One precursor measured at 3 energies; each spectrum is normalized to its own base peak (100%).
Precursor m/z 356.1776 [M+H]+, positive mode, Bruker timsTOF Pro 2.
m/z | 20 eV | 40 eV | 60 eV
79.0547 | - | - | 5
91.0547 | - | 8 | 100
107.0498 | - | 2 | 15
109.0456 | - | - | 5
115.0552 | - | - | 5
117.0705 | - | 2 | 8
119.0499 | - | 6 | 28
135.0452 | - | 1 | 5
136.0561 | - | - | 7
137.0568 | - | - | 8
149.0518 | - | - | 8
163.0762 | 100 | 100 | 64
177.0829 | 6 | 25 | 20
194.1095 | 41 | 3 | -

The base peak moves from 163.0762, C10H11O2+, at the lowest energy to 91.0547, C7H7+, at the highest.
Question: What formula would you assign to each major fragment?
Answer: 194.1095 C10H13FN3+, 177.0829 C10H10FN2+, 163.0762 C10H11O2+, 91.0547 C7H7+
Question: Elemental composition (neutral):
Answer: C20H22FN3O2
Question: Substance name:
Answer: [1-(2,3-dihydro-1,4-benzodioxin-6-yl)ethyl][(1-ethyl-4-fluoro-1H-1,3-benzodiazol-2-yl)methyl]amine
Question: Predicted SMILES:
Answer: c1ccc(F)c2nc(CNC(C)c3ccc4c(c3)OCCO4)n(CC)c12
